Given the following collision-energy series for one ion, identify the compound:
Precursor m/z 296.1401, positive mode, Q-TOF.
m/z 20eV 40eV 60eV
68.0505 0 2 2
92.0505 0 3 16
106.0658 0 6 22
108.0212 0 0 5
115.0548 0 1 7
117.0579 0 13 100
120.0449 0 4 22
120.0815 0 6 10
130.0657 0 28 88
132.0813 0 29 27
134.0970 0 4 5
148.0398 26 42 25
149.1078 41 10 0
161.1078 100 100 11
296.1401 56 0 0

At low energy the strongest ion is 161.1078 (C10H13N2+), but at high energy 117.0579 (C8H7N+) outgrows it.
Q: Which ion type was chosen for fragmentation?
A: [M+H]+
Q: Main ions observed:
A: 161.1078 C10H13N2+, 149.1078 C9H13N2+, 148.0398 C8H6NO2+, 132.0813 C9H10N+, 130.0657 C9H8N+, 120.0449 C7H6NO+, 117.0579 C8H7N+, 106.0658 C7H8N+
Q: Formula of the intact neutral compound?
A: C17H17N3O2
Q: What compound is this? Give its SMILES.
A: c12cc(O)ccc1nc(CN1CCC(c3cccnc3)C1)o2
